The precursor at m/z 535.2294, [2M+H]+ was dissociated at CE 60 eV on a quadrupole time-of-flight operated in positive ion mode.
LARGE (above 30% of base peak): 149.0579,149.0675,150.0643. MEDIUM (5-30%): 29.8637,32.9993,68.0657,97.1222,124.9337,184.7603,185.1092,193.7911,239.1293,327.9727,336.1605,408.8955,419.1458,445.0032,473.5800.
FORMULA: C13H17NO5
FRAGMENTS: 149.0579 C9H9O2+
SMILES: COCc1ccc(C(=O)NCC(C)(O)C(=O)O)cc1
NAME: 2-hydroxy-3-{[4-(methoxymethyl)phenyl]formamido}-2-methylpropanoic acid
